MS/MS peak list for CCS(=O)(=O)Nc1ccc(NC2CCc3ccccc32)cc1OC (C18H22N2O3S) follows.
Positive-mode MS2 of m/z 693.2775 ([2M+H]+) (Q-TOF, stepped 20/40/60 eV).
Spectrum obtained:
Mz: 231.0805 height: 27 | Mz: 171.0813 height: 18 | Mz: 138.0795 height: 100 | Mz: 135.0442 height: 24 | Mz: 117.0702 height: 30
